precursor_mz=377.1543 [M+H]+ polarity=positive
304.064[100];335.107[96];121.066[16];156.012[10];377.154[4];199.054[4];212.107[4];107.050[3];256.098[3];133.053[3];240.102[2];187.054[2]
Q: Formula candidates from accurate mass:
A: C10H29N6O3PS2 (-2.6 ppm), C19H24N2O4S (+3.6 ppm), C14H22ClF5N4 (+4.5 ppm), C15H26FN4O2PS (-7.4 ppm), C15H17F5N6 (+9.4 ppm); 111 CHNOPSFCl formulas within 10 ppm
Q: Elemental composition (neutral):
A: C19H24N2O4S
Q: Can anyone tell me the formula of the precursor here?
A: C19H25N2O4S+
Q: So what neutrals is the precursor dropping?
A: C3H6 (propene) to 335.107
Q: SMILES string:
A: c1cc(S(=O)(=O)N(C)C(C)C)ccc1NC(=O)COc1ccccc1C
Q: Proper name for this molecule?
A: N-{4-[methyl(propan-2-yl)sulfamoyl]phenyl}-2-(2-methylphenoxy)acetamide
Q: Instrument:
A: Bruker timsTOF Pro 2
Q: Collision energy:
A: 20 eV
Q: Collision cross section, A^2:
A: 197.4
